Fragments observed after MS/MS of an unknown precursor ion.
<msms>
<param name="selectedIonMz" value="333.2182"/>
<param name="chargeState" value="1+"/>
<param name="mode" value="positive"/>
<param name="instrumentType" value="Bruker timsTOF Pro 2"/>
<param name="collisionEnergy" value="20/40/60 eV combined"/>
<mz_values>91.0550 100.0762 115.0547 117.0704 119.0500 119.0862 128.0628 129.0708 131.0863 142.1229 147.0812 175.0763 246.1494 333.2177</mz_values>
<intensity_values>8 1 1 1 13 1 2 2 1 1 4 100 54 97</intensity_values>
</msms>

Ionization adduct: [M+H]+
neutral_monoisotopic_mass: 332.2100
Precursor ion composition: C19H29N2O3+
Give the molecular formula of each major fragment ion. 246.1494 C15H20NO2+, 175.0763 C11H11O2+, 119.0500 C8H7O+
Determine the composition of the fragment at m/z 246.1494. C15H20NO2+
Which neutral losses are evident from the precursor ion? C4H9NO (morpholine) to 246.1494
Which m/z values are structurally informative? 91.0550 = benzyl/tropylium
Proposed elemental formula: C19H28N2O3
Total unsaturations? 7
Functional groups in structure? amide, tertiary amine, benzene ring, morpholine
Resolved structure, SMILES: CC(CNC(=O)c1cccc(C2CCOC2)c1)CN1CCOCC1
